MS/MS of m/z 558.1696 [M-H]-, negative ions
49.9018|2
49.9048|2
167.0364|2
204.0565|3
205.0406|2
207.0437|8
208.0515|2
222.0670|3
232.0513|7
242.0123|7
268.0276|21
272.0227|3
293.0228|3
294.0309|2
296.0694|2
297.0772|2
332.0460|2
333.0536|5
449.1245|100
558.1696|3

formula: C30H27ClFN5O3
rdbe: 19
name: Epertinib
smiles: CC#CC(=NOCC1COCCN1)c1ccc2ncnc(Nc3ccc(OCc4cccc(F)c4)c(Cl)c3)c2c1
instrument: Orbitrap ID-X
collision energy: merged NCE 20/30/60
